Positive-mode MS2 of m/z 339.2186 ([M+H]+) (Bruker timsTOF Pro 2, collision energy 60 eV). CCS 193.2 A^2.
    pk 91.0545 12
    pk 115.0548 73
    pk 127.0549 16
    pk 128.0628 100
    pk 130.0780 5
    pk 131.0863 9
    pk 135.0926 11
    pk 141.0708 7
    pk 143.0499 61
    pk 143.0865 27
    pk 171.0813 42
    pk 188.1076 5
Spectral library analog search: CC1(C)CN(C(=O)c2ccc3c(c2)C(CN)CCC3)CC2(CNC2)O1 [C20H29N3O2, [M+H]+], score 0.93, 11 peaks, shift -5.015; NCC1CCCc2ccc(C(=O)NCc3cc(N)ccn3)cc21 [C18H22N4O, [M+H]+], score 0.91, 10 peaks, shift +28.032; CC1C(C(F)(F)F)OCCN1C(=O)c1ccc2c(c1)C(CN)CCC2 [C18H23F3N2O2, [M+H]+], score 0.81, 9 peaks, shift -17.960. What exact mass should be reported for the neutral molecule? 338.2107. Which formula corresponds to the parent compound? C20H26N4O. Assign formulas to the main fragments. 143.0499 C10H7O+, 128.0628 C10H8+, 115.0548 C9H7+. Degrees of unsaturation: 10. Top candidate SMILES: CN(C)c1ccnc(CNC(=O)c2ccc3c(c2)C(CN)CCC3)c1.
